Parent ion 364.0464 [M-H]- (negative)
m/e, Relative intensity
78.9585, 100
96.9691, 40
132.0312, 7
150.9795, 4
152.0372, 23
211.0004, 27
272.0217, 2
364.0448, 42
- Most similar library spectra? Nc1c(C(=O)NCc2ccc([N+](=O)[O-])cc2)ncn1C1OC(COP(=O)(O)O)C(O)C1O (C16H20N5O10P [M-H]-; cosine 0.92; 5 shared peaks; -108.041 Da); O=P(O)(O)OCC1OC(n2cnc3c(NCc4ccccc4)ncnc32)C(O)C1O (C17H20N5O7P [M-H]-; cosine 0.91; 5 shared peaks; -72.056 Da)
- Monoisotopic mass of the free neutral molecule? 365.0537
- Which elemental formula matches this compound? C10H13FN5O7P
- Fragment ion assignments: 152.0372 C5H3FN5-, 132.0312 C5H2N5-, 96.9691 H2O4P-, 78.9585 O3P-
- Substructure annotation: alcohol; phosphate; imidazole; pyrimidine; aryl fluoride
- Translate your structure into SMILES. Nc1nc(F)nc2c1ncn2C1OC(COP(=O)(O)O)C(O)C1O
- Name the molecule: fludarabine phosphate
- Which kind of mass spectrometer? Orbitrap ID-X
- Which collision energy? NCE 20/30/60 merged
